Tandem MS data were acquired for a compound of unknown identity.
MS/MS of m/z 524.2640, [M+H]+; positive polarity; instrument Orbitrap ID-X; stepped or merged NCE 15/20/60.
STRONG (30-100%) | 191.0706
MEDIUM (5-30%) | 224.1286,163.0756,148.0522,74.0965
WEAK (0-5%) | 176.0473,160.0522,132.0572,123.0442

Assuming [M+H]+, subtracting the adduct gives 524.2640 - 1.0073 = 523.2567 Da for the neutral.
Accurate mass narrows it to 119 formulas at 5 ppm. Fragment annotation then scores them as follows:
C20H35F2N7O7 +0.2 ppm, 100%
C30H37NO7 -0.5 ppm, 100%
C25H38ClN5O5 +1.1 ppm, 100%
C24H38N5O6P +1.4 ppm, 100%
Equal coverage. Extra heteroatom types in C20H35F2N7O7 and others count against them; C30H37NO7 stands (-0.5 ppm, RDBE 13).
Diagnostic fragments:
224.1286 C12H18NO3+, loss of C18H20O4
191.0706 C11H11O3+, loss of C19H27NO4
176.0473 C10H8O3+, loss of C20H30NO4
163.0756 C10H11O2+, loss of C20H27NO5
160.0522 C10H8O2+, loss of C20H30NO5
148.0522 C9H8O2+, loss of C21H30NO5
123.0442 C7H7O2+, loss of C23H31NO5
74.0965 C4H12N+, loss of C26H26O7
Pieces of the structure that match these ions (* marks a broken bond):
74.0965 *N(CC)CC
Answer: TML-6; C30H37NO7; CCN(CC)C(=O)CC(C)(C(=O)C=Cc1ccc(OC)c(OC)c1)C(=O)C=Cc1ccc(OC)c(OC)c1
Note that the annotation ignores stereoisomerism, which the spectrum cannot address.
